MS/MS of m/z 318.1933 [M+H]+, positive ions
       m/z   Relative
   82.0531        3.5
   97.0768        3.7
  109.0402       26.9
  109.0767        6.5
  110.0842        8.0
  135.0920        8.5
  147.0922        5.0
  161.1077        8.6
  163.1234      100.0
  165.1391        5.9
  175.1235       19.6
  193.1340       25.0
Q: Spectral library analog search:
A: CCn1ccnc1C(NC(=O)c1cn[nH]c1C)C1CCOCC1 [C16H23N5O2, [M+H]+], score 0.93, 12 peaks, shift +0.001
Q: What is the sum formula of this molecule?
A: C16H23N5O2
Q: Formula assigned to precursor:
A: C16H24N5O2+
Q: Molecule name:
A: N-[(1-ethyl-1H-imidazol-2-yl)(oxan-4-yl)methyl]-1-methyl-1H-pyrazole-4-carboxamide
Q: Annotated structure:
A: CCn1ccnc1C(NC(=O)c1cnn(C)c1)C1CCOCC1
Q: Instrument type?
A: Bruker timsTOF Pro 2
Q: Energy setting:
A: 40 eV
Q: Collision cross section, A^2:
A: 180.6
